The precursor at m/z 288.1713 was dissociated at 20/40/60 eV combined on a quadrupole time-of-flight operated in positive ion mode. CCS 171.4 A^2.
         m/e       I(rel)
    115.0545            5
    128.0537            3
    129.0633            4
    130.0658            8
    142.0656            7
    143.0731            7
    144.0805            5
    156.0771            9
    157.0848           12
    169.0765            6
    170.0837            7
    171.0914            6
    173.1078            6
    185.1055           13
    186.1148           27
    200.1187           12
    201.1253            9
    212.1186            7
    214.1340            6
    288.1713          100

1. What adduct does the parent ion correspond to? [M+H]+
2. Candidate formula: C16H21N3O2
3. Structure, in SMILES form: O=C(COCC)NCc1cc(N(C)C)nc2ccccc12
